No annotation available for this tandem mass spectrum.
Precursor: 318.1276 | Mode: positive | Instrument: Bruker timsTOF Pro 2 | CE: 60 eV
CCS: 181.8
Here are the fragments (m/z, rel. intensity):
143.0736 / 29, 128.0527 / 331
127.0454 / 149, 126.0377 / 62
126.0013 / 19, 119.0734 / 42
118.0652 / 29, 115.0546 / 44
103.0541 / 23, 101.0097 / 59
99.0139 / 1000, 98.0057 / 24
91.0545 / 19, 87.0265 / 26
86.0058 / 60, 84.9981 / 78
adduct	[M+H]+
neutral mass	317.1198
precursor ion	C16H20N3O2S+
fragments	128.0527 C6H10NS+, 127.0454 C6H9NS+, 126.0377 C6H8NS+, 119.0734 C8H9N+, 115.0546 C9H7+, 99.0139 C4H5NS+, 86.0058 C3H4NS+, 84.9981 C3H3NS+
formula	C16H19N3O2S
groups	amide, benzene ring, thiazole
smiles	CCCc1ncc(C(=O)NC(Cc2ccccc2)C(N)=O)s1
